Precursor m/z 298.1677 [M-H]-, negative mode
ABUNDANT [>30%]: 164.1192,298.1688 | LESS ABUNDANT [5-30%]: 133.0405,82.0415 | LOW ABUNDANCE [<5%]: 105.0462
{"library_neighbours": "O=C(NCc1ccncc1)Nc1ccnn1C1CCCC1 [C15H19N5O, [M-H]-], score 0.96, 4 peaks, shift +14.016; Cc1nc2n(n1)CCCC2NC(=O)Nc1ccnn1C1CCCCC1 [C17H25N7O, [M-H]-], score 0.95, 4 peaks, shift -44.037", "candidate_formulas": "C16H21N5O (+1.2 ppm), C10H23F2N5O3 (-6.4 ppm), C13H27F2NO2S (+6.4 ppm), C9H26N5O4P (+9.1 ppm); 16 CHNOPSFCl formulas within 10 ppm", "formula": "C16H21N5O", "fragments": "164.1192 C9H14N3-; 133.0405 C7H5N2O-; 105.0462 C6H5N2-; 82.0415 C3H4N3-", "groups": "urea; pyridine; pyrazole", "smiles": "O=C(NCc1ccncc1)Nc1ccnn1C1CCCCC1", "instrument": "Bruker timsTOF Pro 2", "collision_energy": "20 eV", "ccs": "186.7"}
